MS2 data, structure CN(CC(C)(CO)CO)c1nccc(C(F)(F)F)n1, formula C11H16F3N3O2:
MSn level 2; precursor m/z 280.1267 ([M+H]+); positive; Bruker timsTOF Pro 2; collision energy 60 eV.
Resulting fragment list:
169.0449 (999), 190.0591 (773, C7H7F3N3+), 102.0156 (538), 129.0262 (476, C5H3F2N2+), 147.0170 (428, C5H2F3N2+), 170.0527 (354, C7H6F2N3+), 144.0375 (335), 149.0324 (331, C5H4F3N2+), 143.0421 (331), 99.0360 (273), 163.0481 (266), 93.0452 (248, C5H5N2+), 117.0262 (245), 94.0405 (224), 119.0481 (219), 162.0407 (208), 120.0561 (204, C6H6N3+), 150.0462 (190, C7H5FN3+), 123.0358 (182), 164.0436 (166, C5H5F3N3+)
